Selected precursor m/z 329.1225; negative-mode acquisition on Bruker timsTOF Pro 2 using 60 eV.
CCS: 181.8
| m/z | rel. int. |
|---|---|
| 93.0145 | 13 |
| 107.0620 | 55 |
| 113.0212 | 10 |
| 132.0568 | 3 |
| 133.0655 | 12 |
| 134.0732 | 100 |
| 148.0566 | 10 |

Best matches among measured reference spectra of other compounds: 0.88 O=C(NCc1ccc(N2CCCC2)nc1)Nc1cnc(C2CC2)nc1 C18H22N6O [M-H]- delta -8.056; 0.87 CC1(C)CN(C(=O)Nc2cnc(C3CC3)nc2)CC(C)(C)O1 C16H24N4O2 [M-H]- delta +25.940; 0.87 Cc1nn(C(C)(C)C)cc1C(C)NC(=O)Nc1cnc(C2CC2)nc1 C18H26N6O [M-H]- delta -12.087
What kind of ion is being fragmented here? [M-H]-
Candidate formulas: C17H16F2N4O (+1.7 ppm), C11H27ClN4OS2 (-5.2 ppm), C13H27ClO5S (+9.1 ppm); 59 CHNOPSFCl formulas within 10 ppm
Which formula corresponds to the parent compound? C17H16F2N4O
Give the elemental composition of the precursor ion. C17H15F2N4O-
Fragmentation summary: 148.0566 C9H7FN-; 132.0568 C7H6N3-; 113.0212 C6H3F2-; 107.0620 C6H7N2-; 93.0145 C6H2F-
2D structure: O=C(Nc1cnc(C2CC2)nc1)N1CCc2c(F)ccc(F)c2C1
